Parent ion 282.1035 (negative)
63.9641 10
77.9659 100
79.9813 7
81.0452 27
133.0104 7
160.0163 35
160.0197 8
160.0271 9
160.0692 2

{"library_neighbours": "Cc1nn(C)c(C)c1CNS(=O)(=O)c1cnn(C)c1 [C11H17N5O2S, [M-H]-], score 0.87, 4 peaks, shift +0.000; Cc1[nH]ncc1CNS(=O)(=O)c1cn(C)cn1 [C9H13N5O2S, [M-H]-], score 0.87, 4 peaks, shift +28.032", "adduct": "[M-H]-", "neutral_mass": "283.1103", "formula": "C11H17N5O2S", "fragments": "81.0452 C4H5N2-, 77.9659 NO2S-, 63.9641 O2S-", "smiles": "Cc1c(C(C)NS(=O)(=O)c2cnn(C)c2)cnn1C", "instrument": "Bruker timsTOF Pro 2", "collision_energy": "40 eV", "ccs": "163.1"}
